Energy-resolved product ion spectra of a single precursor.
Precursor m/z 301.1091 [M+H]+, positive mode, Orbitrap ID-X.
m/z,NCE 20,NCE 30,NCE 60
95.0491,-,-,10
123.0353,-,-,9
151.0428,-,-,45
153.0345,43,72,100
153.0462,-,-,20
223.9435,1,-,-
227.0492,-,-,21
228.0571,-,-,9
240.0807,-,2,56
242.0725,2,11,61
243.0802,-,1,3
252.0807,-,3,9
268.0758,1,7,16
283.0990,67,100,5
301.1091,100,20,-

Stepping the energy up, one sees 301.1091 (C15H14FN4O2+) lose its lead to 153.0345 (C8H6FO2+).
Fragments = 283.0990 C15H12FN4O+; 268.0758 C14H9FN4O+; 153.0345 C8H6FO2+; 151.0428 C8H6FNO+
Formula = C15H13FN4O2
Name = 3-FLUORO-4-METHOXY-N-{3-METHYL-[1,2,4]TRIAZOLO[4,3-A]PYRIDIN-8-YL}BENZAMIDE
Smiles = c1(NC(=O)c2ccc(OC)c(F)c2)cccn2c(C)nnc12
